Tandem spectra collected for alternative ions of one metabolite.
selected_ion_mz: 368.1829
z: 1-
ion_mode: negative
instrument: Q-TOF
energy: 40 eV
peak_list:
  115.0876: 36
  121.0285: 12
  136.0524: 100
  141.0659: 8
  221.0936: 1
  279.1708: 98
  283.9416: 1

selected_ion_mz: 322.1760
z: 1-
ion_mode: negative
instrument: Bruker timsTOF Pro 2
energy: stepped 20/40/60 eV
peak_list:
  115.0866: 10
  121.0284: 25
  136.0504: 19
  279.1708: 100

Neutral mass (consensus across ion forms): 323.1847 from 368.1829 as [M+HCOO]-, 323.1833 from 322.1760 as [M-H]-
FORMULA: C16H25N3O4
FRAGMENTS: from the [M+HCOO]- precursor, 279.1708 C15H23N2O3-; 141.0659 C6H9N2O2-; 136.0524 C6H6N3O-; 121.0285 C7H5O2-; 115.0876 C5H11N2O-
SMILES: COc1ccc(CCNC(=O)C(NC(N)=O)C(C)C)cc1OC
